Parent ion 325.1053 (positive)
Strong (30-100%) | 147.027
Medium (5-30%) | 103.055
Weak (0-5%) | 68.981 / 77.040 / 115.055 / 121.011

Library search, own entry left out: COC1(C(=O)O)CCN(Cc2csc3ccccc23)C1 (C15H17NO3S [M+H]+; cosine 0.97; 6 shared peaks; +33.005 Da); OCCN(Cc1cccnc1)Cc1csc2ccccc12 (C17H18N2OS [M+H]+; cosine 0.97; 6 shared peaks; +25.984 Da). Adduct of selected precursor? [M+H]+. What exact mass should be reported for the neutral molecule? 324.0966. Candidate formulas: C9H14F2N6O5 (-4.2 ppm), C15H20N2O2S2 (+4.3 ppm), C10H18F2N6S2 (-6.8 ppm); 74 CHNOPSFCl formulas within 10 ppm. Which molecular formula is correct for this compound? C15H20N2O2S2. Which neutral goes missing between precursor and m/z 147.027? C6H14N2O2S. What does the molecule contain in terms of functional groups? tertiary amine; sulfonamide; benzene ring; piperazine; thiophene. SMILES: CCS(=O)(=O)N1CCN(Cc2cc3ccccc3s2)CC1. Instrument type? Bruker timsTOF Pro 2. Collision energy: 60 eV. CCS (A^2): 174.8.
